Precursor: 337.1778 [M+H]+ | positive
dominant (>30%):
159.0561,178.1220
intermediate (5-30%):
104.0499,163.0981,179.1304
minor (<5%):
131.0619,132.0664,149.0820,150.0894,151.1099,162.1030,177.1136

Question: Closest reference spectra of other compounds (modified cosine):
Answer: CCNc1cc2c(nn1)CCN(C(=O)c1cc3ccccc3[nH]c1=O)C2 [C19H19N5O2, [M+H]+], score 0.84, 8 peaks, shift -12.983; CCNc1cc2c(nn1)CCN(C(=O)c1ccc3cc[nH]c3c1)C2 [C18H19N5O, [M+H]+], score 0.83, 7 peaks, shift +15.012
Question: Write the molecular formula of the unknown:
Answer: C18H20N6O
Question: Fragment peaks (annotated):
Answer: 179.1304 C9H15N4+; 177.1136 C9H13N4+; 163.0981 C8H11N4+; 159.0561 C9H7N2O+; 149.0820 C7H9N4+; 131.0619 C8H7N2+; 104.0499 C7H6N+
Question: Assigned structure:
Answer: C1CN(C(=O)c2cc(C)cc3c[nH]nc23)Cc2cc(NCC)nnc21
Question: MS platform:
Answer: Bruker timsTOF Pro 2
Question: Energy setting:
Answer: 40 eV
Question: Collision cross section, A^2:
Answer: 187.3
